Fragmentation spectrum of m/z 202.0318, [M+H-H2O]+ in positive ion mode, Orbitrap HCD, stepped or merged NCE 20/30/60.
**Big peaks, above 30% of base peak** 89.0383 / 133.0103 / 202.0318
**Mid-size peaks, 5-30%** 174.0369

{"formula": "C11H9NO2S", "groups": "carboxylic acid, benzene ring, thiazole", "smiles": "Cc1nc(-c2ccccc2)c(C(=O)O)s1"}
